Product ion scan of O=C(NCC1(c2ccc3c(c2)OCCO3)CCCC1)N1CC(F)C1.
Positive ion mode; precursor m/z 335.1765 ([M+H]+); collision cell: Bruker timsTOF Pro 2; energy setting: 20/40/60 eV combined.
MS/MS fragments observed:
149.060 (999), 119.062 (210), 76.056 (194), 335.177 (137), 217.123 (134), 123.045 (91), 199.125 (82), 102.035 (74), 77.039 (56), 121.065 (51), 81.070 (50)
Ion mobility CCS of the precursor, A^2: 177.9
